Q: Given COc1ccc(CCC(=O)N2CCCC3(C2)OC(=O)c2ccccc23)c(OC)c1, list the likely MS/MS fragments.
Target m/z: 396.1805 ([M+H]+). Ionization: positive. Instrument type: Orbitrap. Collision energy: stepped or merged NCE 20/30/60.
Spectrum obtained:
peak_mz = 121.0644, 139.0750, 151.0752, 158.0597, 168.0806, 186.0912, 204.1021, 396.1811
INTENSITY = 9, 3, 36, 16, 9, 43, 100, 22
